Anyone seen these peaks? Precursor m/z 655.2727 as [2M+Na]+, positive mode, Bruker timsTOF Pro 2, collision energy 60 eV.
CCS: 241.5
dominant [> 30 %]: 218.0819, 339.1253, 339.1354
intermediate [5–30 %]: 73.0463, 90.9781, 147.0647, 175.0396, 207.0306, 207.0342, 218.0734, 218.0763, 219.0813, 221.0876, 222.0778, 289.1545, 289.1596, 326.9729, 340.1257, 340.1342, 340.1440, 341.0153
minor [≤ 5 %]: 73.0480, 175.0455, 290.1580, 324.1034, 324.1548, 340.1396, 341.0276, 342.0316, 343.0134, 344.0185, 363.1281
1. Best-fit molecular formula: C17H20N2O4
2. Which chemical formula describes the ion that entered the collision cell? C34H40N4NaO8+
3. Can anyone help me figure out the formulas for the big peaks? 218.0819 C12H12NO3+; 175.0396 C10H7O3+
4. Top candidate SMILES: CCCC1C(=O)NCCN1C(=O)c1cc2cccc(OC)c2o1
